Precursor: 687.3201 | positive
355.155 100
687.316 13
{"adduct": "[2M+Na]+", "formula": "C17H21FN4O2", "instrument": "Bruker timsTOF Pro 2", "collision_energy": "20 eV", "ccs": "242.1"}
